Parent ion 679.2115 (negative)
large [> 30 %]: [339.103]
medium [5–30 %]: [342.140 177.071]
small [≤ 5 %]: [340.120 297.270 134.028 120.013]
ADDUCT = [2M-H]-
NEUTRAL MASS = 340.1093
FORMULA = C15H20N2O5S
SMILES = N1(C(=O)Cc2ccc(C(=O)O)cc2)CCN(S(C)(=O)=O)C(C)C1
INSTRUMENT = Bruker timsTOF Pro 2
COLLISION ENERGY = 40 eV
CCS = 246.7
